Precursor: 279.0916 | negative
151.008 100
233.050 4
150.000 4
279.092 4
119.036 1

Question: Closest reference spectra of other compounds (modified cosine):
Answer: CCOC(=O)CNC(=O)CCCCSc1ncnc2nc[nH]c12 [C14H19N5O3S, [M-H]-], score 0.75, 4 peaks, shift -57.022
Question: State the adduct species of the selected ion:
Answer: [M-H]-
Question: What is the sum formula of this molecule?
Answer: C12H16N4O2S
Question: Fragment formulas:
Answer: 233.050 C10H9N4OS-, 151.008 C5H3N4S-, 150.000 C5H2N4S-
Question: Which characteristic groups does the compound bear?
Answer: ester, thioether, imidazole, pyrimidine
Question: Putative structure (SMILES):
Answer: CCOC(=O)CCC(C)Sc1nc2ncncc2[nH]1
Question: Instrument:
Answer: Orbitrap ID-X
Question: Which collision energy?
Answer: NCE 30
